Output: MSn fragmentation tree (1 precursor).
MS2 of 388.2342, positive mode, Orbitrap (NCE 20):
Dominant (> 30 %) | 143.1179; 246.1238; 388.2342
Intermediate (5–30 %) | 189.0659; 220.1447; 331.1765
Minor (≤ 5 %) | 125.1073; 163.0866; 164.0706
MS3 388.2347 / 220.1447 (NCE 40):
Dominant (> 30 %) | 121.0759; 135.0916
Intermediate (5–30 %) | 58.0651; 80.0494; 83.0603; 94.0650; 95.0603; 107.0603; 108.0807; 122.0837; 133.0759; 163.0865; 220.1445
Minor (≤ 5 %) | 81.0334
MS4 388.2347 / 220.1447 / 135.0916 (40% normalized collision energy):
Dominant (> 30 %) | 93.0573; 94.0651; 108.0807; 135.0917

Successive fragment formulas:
C20H30N5O3+, minus C8H12N2O2 gives C12H18N3O+, minus C4H7NO gives C8H11N2+
{"adduct": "[M+H]+", "formula": "C20H29N5O3", "smiles": "Cn1cncc1C1C(C(=O)N2CCCC(CC(N)=O)C2)CCC(=O)N1C1CC1"}
